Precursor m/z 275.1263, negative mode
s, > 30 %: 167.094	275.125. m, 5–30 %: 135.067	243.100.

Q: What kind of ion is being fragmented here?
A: [M-H]-
Q: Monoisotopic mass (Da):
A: 276.1335
Q: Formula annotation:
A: C12H16N6O2
Q: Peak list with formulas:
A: 243.100 C11H11N6O-; 167.094 C7H11N4O-; 135.067 C6H7N4-
Q: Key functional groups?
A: amide; methoxy; pyrrolidine; pyrazole
Q: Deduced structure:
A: COC1CN(C(=O)Cn2cccn2)CC1c1c[nH]nn1
Q: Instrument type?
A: Bruker timsTOF Pro 2
Q: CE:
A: 20 eV
Q: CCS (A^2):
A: 183.1
